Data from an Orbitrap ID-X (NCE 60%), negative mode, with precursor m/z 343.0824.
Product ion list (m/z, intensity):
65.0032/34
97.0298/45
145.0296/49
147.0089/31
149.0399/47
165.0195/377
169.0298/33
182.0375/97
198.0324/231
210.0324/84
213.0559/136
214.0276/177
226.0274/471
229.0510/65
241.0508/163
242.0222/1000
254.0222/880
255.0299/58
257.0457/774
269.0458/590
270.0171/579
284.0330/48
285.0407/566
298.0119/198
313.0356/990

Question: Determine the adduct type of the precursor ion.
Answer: [M-H]-
Question: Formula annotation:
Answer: C18H16O7
Question: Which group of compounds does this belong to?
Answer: Phenylpropanoids and polyketides / Flavonoids
Question: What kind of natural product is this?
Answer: Shikimates and Phenylpropanoids; Flavonoids; Flavonols
Question: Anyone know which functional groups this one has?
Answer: phenol; methoxy; benzene ring
Question: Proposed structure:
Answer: O(C)c1cc(O)c2c(=O)c(OC)c(-c3ccc(OC)c(O)c3)oc2c1
Question: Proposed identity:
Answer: Ayanin
Question: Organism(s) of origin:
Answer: Melicope semecarpifolia, Kaempferia parviflora, Heliotropium chenopodiaceum and 4 more
